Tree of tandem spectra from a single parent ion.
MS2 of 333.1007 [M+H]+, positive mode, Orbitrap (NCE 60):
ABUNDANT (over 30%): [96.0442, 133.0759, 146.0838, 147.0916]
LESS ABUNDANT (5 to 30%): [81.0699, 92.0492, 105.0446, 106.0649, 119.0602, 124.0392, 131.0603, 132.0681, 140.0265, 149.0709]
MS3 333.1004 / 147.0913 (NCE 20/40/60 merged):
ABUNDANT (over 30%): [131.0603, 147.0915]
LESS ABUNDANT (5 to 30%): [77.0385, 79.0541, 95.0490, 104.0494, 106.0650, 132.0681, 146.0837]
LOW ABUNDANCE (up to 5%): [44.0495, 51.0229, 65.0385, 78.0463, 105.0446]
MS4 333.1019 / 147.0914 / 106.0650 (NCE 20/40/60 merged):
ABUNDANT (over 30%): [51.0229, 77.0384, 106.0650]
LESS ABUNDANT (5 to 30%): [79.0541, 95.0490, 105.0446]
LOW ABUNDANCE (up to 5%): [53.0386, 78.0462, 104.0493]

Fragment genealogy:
C15H17N4O3S+, minus C6H6N2O3S gives C9H11N2+, minus C2H3N gives C7H8N+
formula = C15H16N4O3S
smiles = CN1c2ccccc2N(CCNC(=O)c2ccccn2)S1(=O)=O
